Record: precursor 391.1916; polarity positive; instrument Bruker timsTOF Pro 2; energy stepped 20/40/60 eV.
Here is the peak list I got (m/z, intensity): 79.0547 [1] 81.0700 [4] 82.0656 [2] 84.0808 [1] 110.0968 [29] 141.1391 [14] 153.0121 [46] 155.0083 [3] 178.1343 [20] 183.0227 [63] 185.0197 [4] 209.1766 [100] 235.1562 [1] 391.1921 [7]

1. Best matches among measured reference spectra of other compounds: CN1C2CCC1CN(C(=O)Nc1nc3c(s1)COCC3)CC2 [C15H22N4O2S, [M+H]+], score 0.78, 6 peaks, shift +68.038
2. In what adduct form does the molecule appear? [M+H]+
3. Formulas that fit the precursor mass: C18H26N6O2S (+1.4 ppm), C13H30N2O11 (-1.6 ppm), C20H32F2OS2 (-5.0 ppm), C11H31N6O5PS (+7.4 ppm), C18H31FN2O2S2 (+8.3 ppm); 100 CHNOPSFCl formulas within 10 ppm
4. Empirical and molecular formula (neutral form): C18H26N6O2S
5. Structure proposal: CN(C(=O)Nc1nc2c(s1)COCC2)C1CCN(CCn2cccn2)CC1
